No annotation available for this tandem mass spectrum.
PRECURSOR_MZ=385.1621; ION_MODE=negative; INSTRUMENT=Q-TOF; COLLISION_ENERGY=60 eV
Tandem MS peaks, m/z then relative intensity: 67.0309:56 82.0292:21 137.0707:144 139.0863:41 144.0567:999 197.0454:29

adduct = [M+HCOO]-
formula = C17H20N6O2
smiles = O=C1CC2(CCN(C(=O)NCc3ccnc(-n4cccn4)c3)C2)CN1
